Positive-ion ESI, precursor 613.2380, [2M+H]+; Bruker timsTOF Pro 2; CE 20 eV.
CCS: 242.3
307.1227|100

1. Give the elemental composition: C14H18N4O2S
